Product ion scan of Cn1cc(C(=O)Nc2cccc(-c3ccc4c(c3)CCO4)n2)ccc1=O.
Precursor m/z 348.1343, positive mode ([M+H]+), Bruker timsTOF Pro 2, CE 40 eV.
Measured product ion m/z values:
> 30 %: 136.040 [C7H6NO2+],196.076 [C13H10NO+]
5–30 %: 108.045 [C6H6NO+],213.103 [C13H13N2O+],239.082 [C14H11N2O2+]
≤ 5 %: 95.013,110.060 [C6H8NO+],214.087
CCS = 188.1
